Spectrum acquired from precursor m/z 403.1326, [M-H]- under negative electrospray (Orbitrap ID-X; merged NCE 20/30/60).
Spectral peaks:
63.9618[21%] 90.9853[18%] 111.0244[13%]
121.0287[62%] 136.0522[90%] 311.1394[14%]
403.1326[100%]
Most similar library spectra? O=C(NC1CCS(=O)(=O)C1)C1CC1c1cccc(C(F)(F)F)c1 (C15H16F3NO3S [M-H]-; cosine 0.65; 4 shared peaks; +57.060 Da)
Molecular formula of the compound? C20H24N2O5S
Give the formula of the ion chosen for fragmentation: C20H23N2O5S-
Unsaturation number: 10
What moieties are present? amide; methoxy; aniline nitrogen; sulfonamide; benzene ring
Connectivity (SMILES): N1(c2ccc(C)c(NC(=O)Cc3ccc(OC)c(OC)c3)c2)CCCS1(=O)=O
